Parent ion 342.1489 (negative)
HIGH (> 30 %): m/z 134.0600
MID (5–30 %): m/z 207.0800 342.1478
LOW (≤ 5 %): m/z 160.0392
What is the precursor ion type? [M-H]-. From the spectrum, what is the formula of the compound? C23H21NO2. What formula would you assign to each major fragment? 207.0800 C15H11O-; 134.0600 C8H8NO-. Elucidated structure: c1ccc(C(=O)Nc2cccc(C(C)=O)c2)c(CCc2ccccc2)c1. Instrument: Orbitrap ID-X. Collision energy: NCE 30%.
